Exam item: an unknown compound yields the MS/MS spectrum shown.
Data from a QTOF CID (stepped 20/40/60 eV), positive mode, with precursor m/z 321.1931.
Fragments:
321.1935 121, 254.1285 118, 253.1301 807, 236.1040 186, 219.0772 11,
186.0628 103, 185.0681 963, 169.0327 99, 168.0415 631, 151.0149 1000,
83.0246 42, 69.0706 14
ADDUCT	[M+H]+
FORMULA	C16H24N4O3
GROUPS	amide; phenol; pyrazole
SMILES	Cn1nc(C(=O)NC2(C)CCC2)c(O)c1C(=O)NC1(C)CCC1
